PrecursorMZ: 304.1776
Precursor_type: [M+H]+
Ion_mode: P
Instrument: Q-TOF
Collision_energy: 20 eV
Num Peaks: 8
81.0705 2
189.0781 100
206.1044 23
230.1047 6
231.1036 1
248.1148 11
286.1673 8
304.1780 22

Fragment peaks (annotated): 286.1673 C15H20N5O+, 248.1148 C11H14N5O2+, 230.1047 C11H12N5O+, 206.1044 C9H12N5O+, 189.0781 C9H9N4O+. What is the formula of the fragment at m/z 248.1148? C11H14N5O2+. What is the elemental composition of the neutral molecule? C15H21N5O2. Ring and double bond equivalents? 8. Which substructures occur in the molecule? amide, pyrazole. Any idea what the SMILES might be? C1C(NC(=O)c2c[nH]nc2-c2cnn(CC)c2)COC1(C)C.
